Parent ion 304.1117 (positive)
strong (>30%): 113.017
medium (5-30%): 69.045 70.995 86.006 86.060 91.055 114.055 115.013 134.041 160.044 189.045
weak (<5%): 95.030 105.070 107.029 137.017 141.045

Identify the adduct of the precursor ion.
[M+H]+
Molecular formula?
C15H17N3O2S
Formula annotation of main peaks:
137.017 C6H5N2S+; 114.055 C5H8NO2+; 113.017 C4H5N2S+; 91.055 C7H7+; 86.060 C4H8NO+; 86.006 C3H4NS+; 69.045 C3H5N2+
Diagnostic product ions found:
91.055 = benzyl/tropylium
Suggested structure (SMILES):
CC(=O)N(C)CC(=O)Nc1nc(Cc2ccccc2)cs1
Which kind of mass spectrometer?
Bruker timsTOF Pro 2
Collision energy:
60 eV
Collision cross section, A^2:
170.2
